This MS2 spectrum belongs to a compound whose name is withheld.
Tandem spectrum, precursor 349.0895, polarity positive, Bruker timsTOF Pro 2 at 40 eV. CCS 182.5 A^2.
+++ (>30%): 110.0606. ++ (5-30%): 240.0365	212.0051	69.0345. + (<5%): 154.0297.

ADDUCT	[M+H]+
NEUTRAL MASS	348.0812
PRECURSOR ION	C16H18ClN4OS+
FRAGMENTS	240.0365 C10H11ClN3S+; 212.0051 C8H7ClN3S+; 110.0606 C6H8NO+
FORMULA	C16H17ClN4OS
RDBE	10
GROUPS	thioether, benzene ring, aryl chloride
SMILES	CCn1c(SCc2nc(C)oc2C)nnc1-c1cccc(Cl)c1
